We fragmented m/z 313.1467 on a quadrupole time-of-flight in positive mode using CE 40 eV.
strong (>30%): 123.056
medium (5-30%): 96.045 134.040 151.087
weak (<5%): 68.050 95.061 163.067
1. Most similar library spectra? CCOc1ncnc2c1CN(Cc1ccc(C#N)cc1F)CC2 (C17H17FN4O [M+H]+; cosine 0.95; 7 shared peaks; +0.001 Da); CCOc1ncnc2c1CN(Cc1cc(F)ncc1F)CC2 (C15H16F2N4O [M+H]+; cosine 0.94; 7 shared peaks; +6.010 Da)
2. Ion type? [M+H]+
3. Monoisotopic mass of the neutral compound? 312.1386
4. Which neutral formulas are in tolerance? C17H17FN4O (+2.5 ppm), C9H24N6O2S2 (-2.5 ppm), C13H25FO5S (-4.0 ppm), C12H26ClN2O3P (+7.9 ppm), C11H22ClFN4O3 (+9.5 ppm); 35 CHNOPSFCl formulas within 10 ppm
5. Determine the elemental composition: C17H17FN4O
6. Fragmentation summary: 151.087 C8H11N2O+, 134.040 C8H5FN+, 123.056 C6H7N2O+
7. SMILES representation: CCOc1ncnc2c1CN(Cc1cc(C#N)ccc1F)CC2
